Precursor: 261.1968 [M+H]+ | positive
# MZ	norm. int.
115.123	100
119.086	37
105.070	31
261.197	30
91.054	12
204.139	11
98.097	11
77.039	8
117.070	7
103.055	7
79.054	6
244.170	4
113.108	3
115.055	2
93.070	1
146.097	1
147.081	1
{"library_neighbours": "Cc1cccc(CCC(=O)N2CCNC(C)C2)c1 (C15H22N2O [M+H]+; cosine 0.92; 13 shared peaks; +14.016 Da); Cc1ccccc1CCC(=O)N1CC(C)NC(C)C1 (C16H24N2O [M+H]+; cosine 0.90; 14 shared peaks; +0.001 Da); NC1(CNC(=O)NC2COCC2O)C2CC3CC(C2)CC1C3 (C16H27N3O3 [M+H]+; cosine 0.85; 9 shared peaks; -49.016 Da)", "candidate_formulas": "C13H25FN2O2 (-1.9 ppm), C16H24N2O (+2.5 ppm), C14H29O2P (-3.8 ppm); 5 CHNOPSFCl formulas within 10 ppm", "formula": "C16H24N2O", "fragments": "204.139 C13H18NO+; 119.086 C9H11+; 117.070 C9H9+; 115.123 C6H15N2+; 105.070 C8H9+; 98.097 C6H12N+; 91.054 C7H7+; 77.039 C6H5+", "diagnostic_ions": "91.054 = benzyl/tropylium, 77.039 = phenyl", "groups": "amide, secondary amine, benzene ring, piperazine", "smiles": "Cc1cccc(CCC(=O)N2CC(C)NC(C)C2)c1", "name": "1-(3,5-dimethylpiperazin-1-yl)-3-(3-methylphenyl)propan-1-one", "instrument": "Bruker timsTOF Pro 2", "collision_energy": "stepped 20/40/60 eV", "ccs": "159.2"}
